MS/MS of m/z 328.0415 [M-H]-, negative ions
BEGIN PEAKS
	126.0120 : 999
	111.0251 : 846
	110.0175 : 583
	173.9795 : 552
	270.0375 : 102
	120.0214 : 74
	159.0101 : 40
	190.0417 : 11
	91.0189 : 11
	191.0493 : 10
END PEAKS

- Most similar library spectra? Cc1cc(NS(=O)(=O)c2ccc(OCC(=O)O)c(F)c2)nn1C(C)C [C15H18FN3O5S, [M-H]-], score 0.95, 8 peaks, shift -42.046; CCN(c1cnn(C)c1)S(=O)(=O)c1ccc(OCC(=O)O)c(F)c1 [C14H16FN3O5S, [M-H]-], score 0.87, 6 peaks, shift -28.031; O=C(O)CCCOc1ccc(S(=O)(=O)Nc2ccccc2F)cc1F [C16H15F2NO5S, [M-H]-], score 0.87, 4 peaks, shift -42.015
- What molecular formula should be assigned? C12H12FN3O5S
- Going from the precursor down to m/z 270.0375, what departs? C2H2O2
- Top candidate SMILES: Cn1ccc(NS(=O)(=O)c2ccc(OCC(=O)O)c(F)c2)n1
- MS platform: Bruker timsTOF Pro 2
- Which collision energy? 40 eV
- Collision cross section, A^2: 162.3
